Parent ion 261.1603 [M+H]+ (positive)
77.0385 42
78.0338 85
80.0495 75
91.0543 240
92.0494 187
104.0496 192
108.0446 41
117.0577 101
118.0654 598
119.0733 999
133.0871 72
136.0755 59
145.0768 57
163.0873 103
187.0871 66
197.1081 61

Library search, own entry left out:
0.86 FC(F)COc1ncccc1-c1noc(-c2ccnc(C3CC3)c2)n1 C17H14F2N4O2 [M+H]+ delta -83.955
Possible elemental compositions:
C8H20N8S (-0.5 ppm), C15H20N2O2 (+2.1 ppm), C14H25ClO2 (-4.9 ppm), C10H21ClN6 (+5.4 ppm); 8 CHNOPSFCl formulas within 10 ppm
Molecular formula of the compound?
C15H20N2O2
Please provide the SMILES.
CCC1(CNC(=O)c2ccnc(C3CC3)c2)COC1
Title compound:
2-cyclopropyl-N-[(3-ethyloxetan-3-yl)methyl]pyridine-4-carboxamide
MS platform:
Bruker timsTOF Pro 2
CE:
60 eV
CCS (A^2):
167.0
